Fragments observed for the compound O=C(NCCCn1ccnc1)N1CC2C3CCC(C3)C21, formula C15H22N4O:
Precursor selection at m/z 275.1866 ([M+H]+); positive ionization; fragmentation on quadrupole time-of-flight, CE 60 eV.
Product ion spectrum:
**STRONG [over 30%]** 79.0543 77.0387
**MEDIUM [5 to 30%]** 113.0714 101.0715 85.0397 107.0860 150.0922 91.0545 105.0701 122.0971 82.0289 108.0450
CCS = 170.6
